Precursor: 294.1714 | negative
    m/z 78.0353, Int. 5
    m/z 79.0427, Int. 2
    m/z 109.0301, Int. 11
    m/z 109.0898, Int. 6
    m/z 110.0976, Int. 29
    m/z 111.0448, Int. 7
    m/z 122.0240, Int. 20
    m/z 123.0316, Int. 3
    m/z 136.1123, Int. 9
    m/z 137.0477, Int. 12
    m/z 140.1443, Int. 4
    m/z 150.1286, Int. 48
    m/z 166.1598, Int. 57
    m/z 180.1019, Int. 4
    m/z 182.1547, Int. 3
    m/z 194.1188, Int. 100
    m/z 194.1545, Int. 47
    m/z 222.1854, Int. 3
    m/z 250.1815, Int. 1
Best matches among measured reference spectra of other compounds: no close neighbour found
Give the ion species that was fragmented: [M-H]-
How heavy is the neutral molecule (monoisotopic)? 295.1784
Which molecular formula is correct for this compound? C16H25NO4
Which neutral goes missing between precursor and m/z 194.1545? C4H4O3
Any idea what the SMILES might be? Cc1cc(C(=O)N(CC(C)C)CC(C)(C)C)oc1C(=O)O
MS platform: Bruker timsTOF Pro 2
Collision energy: 40 eV
Collision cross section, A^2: 179.5
